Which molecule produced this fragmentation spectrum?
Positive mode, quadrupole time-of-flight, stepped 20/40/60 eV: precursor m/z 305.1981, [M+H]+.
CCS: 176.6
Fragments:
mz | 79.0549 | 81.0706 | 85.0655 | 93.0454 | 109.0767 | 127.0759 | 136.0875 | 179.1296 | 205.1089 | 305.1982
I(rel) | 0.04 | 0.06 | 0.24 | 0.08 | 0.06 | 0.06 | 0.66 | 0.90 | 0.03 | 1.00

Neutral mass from [M+H]+: 305.1981 - 1.0073 = 304.1908 Da.
10 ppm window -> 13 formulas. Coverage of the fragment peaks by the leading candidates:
C14H29N2O3P -2.5 ppm, 96%
C16H24N4O2 +3.0 ppm, 100%
C9H21FN10O +8.0 ppm, 100%
Equal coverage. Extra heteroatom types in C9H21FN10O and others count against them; C16H24N4O2 stands (+3.0 ppm, RDBE 7).
Working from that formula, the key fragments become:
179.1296 C9H15N4+, loss of C7H10O2
136.0875 C7H10N3+, loss of C9H15NO2
93.0454 C5H5N2+, loss of C11H20N2O2
85.0655 C5H9O+, loss of C11H16N4O
81.0706 C6H9+, loss of C10H16N4O2
Answer: 1-[4-(3-methylpyrazin-2-yl)piperazin-1-yl]-2-(oxan-2-yl)ethan-1-one; C16H24N4O2; Cc1nccnc1N1CCN(C(=O)CC2CCCCO2)CC1
